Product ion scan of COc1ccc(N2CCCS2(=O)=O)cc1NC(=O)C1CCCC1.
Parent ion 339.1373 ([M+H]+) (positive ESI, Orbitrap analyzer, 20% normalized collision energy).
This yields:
69.070:398 = C5H9+
97.065:214 = C6H9O+
243.080:999 = C10H15N2O3S+
339.137:158 = C16H23N2O4S+
